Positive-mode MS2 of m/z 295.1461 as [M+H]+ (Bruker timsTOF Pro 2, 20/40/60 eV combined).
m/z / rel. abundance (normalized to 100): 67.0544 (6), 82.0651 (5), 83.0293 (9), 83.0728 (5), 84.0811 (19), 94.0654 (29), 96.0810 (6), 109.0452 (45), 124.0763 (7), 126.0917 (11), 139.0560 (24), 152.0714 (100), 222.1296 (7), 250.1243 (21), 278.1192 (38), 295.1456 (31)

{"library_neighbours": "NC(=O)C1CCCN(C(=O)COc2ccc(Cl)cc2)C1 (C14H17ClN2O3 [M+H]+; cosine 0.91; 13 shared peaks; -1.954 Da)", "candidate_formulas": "C15H19FN2O3 (+2.9 ppm), C23H18 (-6.9 ppm), C10H19F5N2O2 (+7.3 ppm), C13H19ClN6 (+9.7 ppm); 26 CHNOPSFCl formulas within 10 ppm", "formula": "C15H19FN2O3", "diagnostic_ions": "109.0452 = fluorobenzyl; 84.0811 = tetrahydropyridinium (piperidine type)", "rdbe": "7", "smiles": "Cc1ccc(F)cc1OCC(=O)N1CCCC(C(N)=O)C1"}
